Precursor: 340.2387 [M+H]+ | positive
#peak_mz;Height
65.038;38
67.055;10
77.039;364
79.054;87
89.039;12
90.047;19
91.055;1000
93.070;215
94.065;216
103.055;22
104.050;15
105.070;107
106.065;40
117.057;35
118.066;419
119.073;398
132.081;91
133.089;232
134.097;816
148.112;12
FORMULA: C21H29N3O
SMILES: CCc1cccc(C)c1NC(=O)CN(C)Cc1cccc(N(C)C)c1
INSTRUMENT: Bruker timsTOF Pro 2
COLLISION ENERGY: 60 eV
CCS: 184.7
